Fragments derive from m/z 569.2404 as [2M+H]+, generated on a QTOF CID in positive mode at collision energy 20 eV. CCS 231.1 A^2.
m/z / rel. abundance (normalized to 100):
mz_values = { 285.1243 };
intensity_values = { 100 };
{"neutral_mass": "284.1161", "formula": "C16H16N2O3", "rdbe": "10"}
